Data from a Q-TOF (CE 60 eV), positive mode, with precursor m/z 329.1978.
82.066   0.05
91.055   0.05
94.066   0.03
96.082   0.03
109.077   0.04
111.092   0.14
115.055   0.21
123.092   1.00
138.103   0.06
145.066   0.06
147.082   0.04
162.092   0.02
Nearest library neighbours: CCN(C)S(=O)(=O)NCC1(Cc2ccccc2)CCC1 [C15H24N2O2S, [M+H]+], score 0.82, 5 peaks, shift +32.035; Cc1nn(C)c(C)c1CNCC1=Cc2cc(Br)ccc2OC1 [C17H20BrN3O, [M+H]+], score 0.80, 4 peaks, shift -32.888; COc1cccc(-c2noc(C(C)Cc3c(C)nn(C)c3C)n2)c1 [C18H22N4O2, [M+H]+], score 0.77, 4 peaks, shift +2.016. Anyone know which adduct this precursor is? [M+H]+. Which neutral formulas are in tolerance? C18H24N4O2 (+1.8 ppm), C13H24F4N4O (+5.8 ppm), C11H29N4O5P (+9.0 ppm); 29 CHNOPSFCl formulas within 10 ppm. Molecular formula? C18H24N4O2. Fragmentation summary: 123.092 C7H11N2+, 115.055 C9H7+, 111.092 C6H11N2+. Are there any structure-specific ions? 91.055 = benzyl/tropylium. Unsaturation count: 9. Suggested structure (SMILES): COc1cccc2c1CCC2(N)C(=O)NCc1c(C)nn(C)c1C.
